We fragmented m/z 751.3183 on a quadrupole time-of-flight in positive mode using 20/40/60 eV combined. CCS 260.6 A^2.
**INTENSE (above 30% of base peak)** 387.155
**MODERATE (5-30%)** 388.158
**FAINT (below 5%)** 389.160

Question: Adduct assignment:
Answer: [2M+Na]+
Question: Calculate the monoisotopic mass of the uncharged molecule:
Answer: 364.1648
Question: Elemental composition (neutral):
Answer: C19H20N6O2
Question: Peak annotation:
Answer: 387.155 C19H20N6NaO2+
